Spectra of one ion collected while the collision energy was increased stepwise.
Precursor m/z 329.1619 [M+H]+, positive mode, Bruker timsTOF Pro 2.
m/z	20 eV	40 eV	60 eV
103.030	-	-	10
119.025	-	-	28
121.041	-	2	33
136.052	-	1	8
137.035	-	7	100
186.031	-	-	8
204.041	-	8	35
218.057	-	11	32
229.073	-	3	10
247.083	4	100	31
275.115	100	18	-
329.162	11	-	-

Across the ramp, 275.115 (C13H15N4O3+) is the base peak at the low end and 137.035 (C6H5N2O2+) at the high end.
Molecular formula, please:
C17H20N4O3
Any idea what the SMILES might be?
CNC(=O)C1(c2nc(-c3ccc(OCC4CC4)nc3)no2)CCC1
